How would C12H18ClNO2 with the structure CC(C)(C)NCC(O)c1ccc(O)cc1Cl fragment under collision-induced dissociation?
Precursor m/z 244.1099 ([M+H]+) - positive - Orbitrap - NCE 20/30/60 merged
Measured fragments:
57.0697(10)
106.0649(11)
107.0490(13)
134.0600(43)
135.0678(16)
170.0369(100)
226.0999(8)
244.1104(8)
